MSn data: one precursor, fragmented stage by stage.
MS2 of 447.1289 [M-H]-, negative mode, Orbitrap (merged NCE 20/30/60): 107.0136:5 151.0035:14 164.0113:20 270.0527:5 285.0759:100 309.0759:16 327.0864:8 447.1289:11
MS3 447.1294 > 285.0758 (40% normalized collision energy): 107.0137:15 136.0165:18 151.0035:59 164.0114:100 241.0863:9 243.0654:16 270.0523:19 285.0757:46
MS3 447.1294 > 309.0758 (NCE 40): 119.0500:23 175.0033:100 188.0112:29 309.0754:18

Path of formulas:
C22H23O10- -(C6H10O5)-> C16H13O5-
C22H23O10- -(C4H10O5)-> C18H13O5-
1. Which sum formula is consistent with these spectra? C22H24O10
2. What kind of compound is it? Phenylpropanoids and polyketides > Flavonoids > Flavonoid glycosides
3. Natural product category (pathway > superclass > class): Shikimates and Phenylpropanoids > Flavonoids
4. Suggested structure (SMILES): COc1ccc(C2CC(=O)c3c(O)cc(OC4OC(CO)C(O)C(O)C4O)cc3O2)cc1
5. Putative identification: Isosakuranin
